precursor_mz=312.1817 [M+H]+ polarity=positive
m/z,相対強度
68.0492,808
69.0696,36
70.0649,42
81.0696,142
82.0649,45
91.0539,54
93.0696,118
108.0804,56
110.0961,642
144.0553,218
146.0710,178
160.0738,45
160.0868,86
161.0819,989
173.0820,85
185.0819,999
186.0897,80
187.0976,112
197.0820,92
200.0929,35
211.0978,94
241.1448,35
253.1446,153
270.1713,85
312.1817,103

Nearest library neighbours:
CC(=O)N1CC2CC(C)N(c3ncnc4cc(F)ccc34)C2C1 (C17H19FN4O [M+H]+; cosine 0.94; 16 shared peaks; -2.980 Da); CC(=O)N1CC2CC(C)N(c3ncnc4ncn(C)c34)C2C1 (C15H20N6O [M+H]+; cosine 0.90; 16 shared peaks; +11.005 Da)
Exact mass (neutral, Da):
311.1746
Formula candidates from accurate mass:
C17H21N5O (-0.6 ppm), C17H29NS2 (+0.9 ppm), C9H23ClFN9 (-1.5 ppm); 10 CHNOPSFCl formulas within 5 ppm
Write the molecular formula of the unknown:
C17H21N5O
Identify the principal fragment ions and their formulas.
185.0819 C10H9N4+; 161.0819 C8H9N4+; 144.0553 C8H6N3+; 110.0961 C7H12N+; 68.0492 C4H6N+
Connectivity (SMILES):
n1c(C)nc2cnccc2c1N1C(C)CC2CN(C(C)=O)CC21
Which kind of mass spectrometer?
Orbitrap ID-X
Which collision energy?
NCE 60%
